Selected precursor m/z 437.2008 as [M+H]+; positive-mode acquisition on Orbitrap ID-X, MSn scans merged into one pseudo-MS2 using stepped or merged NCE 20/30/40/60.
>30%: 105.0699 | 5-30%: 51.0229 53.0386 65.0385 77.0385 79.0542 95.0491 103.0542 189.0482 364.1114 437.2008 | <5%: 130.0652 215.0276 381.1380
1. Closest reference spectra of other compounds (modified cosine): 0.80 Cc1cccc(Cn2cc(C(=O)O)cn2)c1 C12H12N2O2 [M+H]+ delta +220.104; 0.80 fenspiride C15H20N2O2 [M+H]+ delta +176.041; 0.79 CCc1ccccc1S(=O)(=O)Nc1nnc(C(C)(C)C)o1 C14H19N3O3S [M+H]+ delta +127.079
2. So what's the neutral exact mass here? 436.1933
3. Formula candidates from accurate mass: C24H28N4O2S (+0.5 ppm), C20H36O6S2 (-4.1 ppm), C16H32F4N4OS2 (-4.2 ppm); 87 CHNOPSFCl formulas within 5 ppm
4. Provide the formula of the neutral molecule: C24H28N4O2S
5. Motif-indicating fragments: 77.0385 = phenyl
6. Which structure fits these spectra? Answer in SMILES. Cc1ccc(CNC(=O)c2ccc(-n3ccnc3SCC(=O)NC(C)(C)C)cc2)cc1
